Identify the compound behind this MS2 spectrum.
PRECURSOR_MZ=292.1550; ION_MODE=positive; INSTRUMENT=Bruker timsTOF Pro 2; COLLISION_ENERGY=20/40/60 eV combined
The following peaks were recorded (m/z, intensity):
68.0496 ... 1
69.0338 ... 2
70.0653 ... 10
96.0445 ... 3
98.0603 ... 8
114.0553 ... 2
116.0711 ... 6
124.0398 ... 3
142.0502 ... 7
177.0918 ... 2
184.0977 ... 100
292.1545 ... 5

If [M+H]+ is correct, the neutral compound is 292.1550 - 1.0073 = 291.1477 Da.
10 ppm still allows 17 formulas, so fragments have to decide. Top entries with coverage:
C13H22FNO5 -1.6 ppm, 97%
C16H21NO4 +2.3 ppm, 100%
C10H22N5O3P +5.8 ppm, 100%
C9H18FN7O3 +7.6 ppm, 100%
Equal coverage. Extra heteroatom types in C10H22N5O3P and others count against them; C16H21NO4 stands (+2.3 ppm, RDBE 7).
MS2 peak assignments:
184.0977 C9H14NO3+, loss of C7H8O
142.0502 C6H8NO3+, loss of C10H14O
116.0711 C5H10NO2+, loss of C11H12O2
98.0603 C5H8NO+, loss of C11H14O3
70.0653 C4H8N+, loss of C12H14O4; pyrrolinium (proline/pyrrolidine immonium)
Parts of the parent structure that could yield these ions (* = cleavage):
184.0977 *CCCC(=O)N1CCC(C(=O)O)C1
142.0502 *C(=O)N1CCC(C(=O)O)C1
116.0711 *N1CCC(C(=O)O)C1
70.0653 *C1CCN(*)C1
Identified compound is 1-[4-(3-methylphenoxy)butanoyl]pyrrolidine-3-carboxylic acid; C16H21NO4; Cc1cccc(OCCCC(=O)N2CCC(C(=O)O)C2)c1
